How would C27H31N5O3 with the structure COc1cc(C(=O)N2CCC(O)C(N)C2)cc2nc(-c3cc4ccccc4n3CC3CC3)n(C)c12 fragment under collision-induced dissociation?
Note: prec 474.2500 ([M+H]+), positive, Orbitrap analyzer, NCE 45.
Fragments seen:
up to 5%: 55.0543	170.0968	188.0945	189.0661	301.1219	315.1365	330.1604	474.2481. 5 to 30%: 162.0789	169.0888. over 30%: 304.1085	358.1549.
